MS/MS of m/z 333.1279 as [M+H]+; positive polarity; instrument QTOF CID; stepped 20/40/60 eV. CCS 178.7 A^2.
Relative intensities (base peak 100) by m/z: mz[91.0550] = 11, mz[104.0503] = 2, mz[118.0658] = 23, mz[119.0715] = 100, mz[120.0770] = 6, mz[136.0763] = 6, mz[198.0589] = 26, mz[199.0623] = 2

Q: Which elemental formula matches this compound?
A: C17H20N2O3S
Q: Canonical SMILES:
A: Cc1cccc(C(=O)NC(C)c2ccccc2NS(C)(=O)=O)c1
